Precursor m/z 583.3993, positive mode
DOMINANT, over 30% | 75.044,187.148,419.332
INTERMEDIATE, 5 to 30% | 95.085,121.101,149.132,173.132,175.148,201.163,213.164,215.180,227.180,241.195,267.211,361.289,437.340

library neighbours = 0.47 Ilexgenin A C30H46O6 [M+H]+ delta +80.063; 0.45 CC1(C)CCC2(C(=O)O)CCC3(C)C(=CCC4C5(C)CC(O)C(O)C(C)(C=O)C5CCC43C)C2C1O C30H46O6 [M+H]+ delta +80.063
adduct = [M+H-2H2O]+
formula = C36H58O8
precursor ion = C36H55O6+
fragments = 419.332 C30H43O+; 267.211 C20H27+; 201.163 C15H21+; 187.148 C14H19+; 75.044 C3H7O2+
np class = Terpenoids > Triterpenoids
groups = alcohol; glycoside
smiles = CC1OC(OC2CCC3(C)C(CCC4(C)C3C=CC35OCC6(CCC(C)(C)CC63)C(O)CC45C)C2(C)CO)C(O)C(O)C1O
reported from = Bupleurum chinense, Bupleurum marginatum
instrument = Orbitrap ID-X
collision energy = NCE 30
